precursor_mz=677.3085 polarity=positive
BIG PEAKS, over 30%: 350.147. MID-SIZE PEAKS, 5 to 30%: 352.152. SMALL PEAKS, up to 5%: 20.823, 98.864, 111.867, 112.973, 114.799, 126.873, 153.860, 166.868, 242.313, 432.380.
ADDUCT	[2M+Na]+
FORMULA	C18H21N3O3
SMILES	Cc1nnc(C2COCCN2C(=O)CCC=Cc2ccccc2)o1
INSTRUMENT	Bruker timsTOF Pro 2
COLLISION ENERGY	stepped 20/40/60 eV
CCS	235.5
